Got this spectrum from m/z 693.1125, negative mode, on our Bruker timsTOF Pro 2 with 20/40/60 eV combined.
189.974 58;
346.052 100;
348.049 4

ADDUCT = [2M-H]-
FORMULA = C14H18ClNO5S
FRAGMENTS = 346.052 C14H17ClNO5S-, 189.974 C6H5ClNO2S-
RDBE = 6
GROUPS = carboxylic acid; sulfonamide; benzene ring; aryl chloride
SMILES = O=C(O)C(CNS(=O)(=O)c1ccc(Cl)cc1)C1CCOCC1
